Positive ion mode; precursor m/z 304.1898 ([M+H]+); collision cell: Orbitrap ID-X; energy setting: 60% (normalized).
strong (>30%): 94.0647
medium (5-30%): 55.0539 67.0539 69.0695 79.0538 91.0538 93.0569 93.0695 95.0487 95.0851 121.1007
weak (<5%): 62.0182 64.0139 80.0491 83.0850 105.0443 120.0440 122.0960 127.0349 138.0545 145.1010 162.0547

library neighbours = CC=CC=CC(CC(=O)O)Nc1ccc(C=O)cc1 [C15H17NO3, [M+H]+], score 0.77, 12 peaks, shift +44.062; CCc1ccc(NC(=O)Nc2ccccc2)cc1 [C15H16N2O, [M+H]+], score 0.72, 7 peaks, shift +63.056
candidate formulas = C13H26ClN5O (-0.2 ppm), C8H23F2N7O3 (-1.7 ppm), C18H25NO3 (-3.0 ppm); 7 CHNOPSFCl formulas within 5 ppm
formula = C18H25NO3
smiles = CCOC(=O)c1ccc(NC(=O)CCC2CCCCC2)cc1
